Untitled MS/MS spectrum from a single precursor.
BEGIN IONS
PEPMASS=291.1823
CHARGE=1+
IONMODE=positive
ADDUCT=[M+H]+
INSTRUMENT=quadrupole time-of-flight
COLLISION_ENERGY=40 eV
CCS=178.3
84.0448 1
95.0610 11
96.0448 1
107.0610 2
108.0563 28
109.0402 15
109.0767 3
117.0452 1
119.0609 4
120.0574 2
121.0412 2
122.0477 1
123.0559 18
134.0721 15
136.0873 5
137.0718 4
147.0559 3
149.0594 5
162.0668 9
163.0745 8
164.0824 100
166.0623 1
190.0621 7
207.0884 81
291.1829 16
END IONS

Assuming [M+H]+, subtracting the adduct gives 291.1823 - 1.0073 = 290.1750 Da for the neutral.
Tolerance 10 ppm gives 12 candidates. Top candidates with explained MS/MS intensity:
C15H22N4O2 +2.6 ppm, 99%
C10H23ClN8 +5.5 ppm, 32%
C8H19FN10O +7.9 ppm, 32%
Given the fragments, C15H22N4O2 is the most plausible formula (+2.6 ppm; RDBE 7).
Working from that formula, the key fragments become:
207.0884 C9H11N4O2+, loss of C6H12
190.0621 C9H8N3O2+, loss of C6H15N
164.0824 C8H10N3O+, loss of C7H13NO
162.0668 C8H8N3O+, loss of C7H15NO
137.0718 C7H9N2O+, loss of C8H14N2O
136.0873 C7H10N3+, loss of C8H13NO2
134.0721 C7H8N3+, loss of C8H15NO2
123.0559 C6H7N2O+, loss of C9H16N2O
109.0402 C5H5N2O+, loss of C10H18N2O
Assigned: N-[(2R)-3,3-dimethylbutan-2-yl]-4-methyl-2-(1-methyl-1H-pyrazol-4-yl)-1,3-oxazole-5-carboxamide / C15H22N4O2 / Cc1nc(-c2cnn(C)c2)oc1C(=O)NC(C)C(C)(C)C
